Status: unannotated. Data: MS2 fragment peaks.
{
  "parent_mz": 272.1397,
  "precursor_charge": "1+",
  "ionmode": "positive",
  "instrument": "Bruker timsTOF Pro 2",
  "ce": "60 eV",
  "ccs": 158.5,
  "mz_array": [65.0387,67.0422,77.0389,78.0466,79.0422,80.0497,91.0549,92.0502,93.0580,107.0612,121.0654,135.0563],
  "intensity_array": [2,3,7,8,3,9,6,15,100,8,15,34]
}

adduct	[M+H]+
formula	C15H17N3O2
smiles	c1ccc(CNC(=O)NCc2ccc(OC)cc2)cn1
